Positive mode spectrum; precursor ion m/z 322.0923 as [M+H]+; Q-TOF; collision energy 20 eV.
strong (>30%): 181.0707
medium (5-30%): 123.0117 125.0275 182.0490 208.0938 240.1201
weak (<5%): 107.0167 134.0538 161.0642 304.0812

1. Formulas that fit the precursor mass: C13H17F2NO4S (+1.2 ppm), C8H13ClFN9O2 (-4.5 ppm), C9H17F2NO9 (-6.6 ppm), C10H17Cl2N7O (-6.7 ppm), C9H20ClNO9 (+7.4 ppm); 63 CHNOPSFCl formulas within 10 ppm
2. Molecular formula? C13H17F2NO4S
3. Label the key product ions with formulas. 182.0490 C5H12NO4S+, 125.0275 C3H9O3S+, 123.0117 C3H7O3S+
4. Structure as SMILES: COCCS(=O)(=O)N1CC(O)CC1c1cc(F)ccc1F
